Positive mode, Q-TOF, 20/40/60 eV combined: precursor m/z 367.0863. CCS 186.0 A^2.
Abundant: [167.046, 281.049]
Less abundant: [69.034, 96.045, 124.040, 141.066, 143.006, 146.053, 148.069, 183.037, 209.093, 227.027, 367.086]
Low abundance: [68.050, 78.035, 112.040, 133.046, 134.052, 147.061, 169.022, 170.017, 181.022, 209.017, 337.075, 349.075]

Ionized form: [M+H]+. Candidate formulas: C18H12ClFN6 (-1.6 ppm), C11H24Cl2N2O5S (+2.0 ppm), C17H16ClFN2O4 (+2.1 ppm), C10H25Cl2N4O2PS (-6.2 ppm), C9H17ClF2N4O7 (+9.9 ppm); 150 CHNOPSFCl formulas within 10 ppm. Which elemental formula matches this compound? C17H16ClFN2O4. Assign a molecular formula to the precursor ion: C17H17ClFN2O4+. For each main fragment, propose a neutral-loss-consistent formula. 281.049 C13H11ClFN2O2+; 209.093 C10H13N2O3+; 183.037 C10H9ClF+; 167.046 C7H7N2O3+; 96.045 C5H6NO+. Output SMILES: O=C1NC(=O)C2CN(C(=O)C3CCOC3c3ccc(Cl)c(F)c3)CC12.
